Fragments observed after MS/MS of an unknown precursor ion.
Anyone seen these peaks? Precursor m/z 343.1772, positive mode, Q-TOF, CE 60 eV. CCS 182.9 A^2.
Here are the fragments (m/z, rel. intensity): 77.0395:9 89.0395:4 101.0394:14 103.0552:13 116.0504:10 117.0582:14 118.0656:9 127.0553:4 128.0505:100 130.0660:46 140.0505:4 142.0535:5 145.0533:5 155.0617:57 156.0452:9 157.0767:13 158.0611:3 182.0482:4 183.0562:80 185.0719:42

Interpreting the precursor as [M+H]+ gives M = 343.1772 - 1.0073, i.e. 342.1699 Da.
Elemental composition C18H22N4O3 (+2.1 ppm, RDBE 10), picked from 47 formulas within 10 ppm.
Product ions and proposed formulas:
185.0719 C11H9N2O+, loss of C7H14N2O2
183.0562 C11H7N2O+, loss of C7H16N2O2
157.0767 C10H9N2+, loss of C8H14N2O3
155.0617 C10H7N2+, loss of C8H16N2O3
128.0505 C9H6N+, loss of C9H17N3O3
Fragment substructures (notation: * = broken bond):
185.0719 *c1cnn(-c2ccccc2)c1COC
183.0562 *Cc1c(C(*)=O)cnn1-c1ccccc1
157.0767 *Cc1c(*)cnn1-c1ccccc1
155.0617 *Cc1c(*)cnn1-c1ccccc1
Assigned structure COCc1c(C(=O)N2CC(C)C(C(N)=O)C2)cnn1-c1ccccc1; molecular formula C18H22N4O3.
